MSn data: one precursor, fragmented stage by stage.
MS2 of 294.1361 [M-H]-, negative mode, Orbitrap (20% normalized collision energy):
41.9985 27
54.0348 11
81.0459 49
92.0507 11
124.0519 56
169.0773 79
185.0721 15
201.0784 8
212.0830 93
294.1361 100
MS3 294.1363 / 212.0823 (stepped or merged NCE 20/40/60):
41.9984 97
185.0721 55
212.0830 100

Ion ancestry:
C16H16N5O-, minus C4H6N2 gives C12H10N3O-
{"formula": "C16H17N5O", "smiles": "C(CNC(=O)c1ccnn1C)c1cnn(-c2ccccc2)c1"}
